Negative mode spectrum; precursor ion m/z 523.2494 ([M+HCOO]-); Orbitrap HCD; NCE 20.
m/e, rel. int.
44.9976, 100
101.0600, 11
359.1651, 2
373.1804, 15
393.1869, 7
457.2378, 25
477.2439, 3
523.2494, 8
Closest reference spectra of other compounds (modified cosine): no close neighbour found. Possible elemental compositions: C31H36F2S (+1.3 ppm), C24H40ClFO6 (+3.0 ppm), C17H33F2N10O2P (+3.8 ppm), C27H36F2O5 (-3.9 ppm); 88 CHNOPSFCl formulas within 5 ppm. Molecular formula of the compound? C27H36F2O5. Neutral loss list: CH2O2 (formic acid from the adduct) to 477.2439. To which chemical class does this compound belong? Pregnane steroids. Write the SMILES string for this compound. CCCCC(=O)OCC(=O)C1C(C)CC2C3CC(F)C4=CC(=O)C=CC4(C)C3(F)C(O)CC21C. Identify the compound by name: diflucortolone valerate.
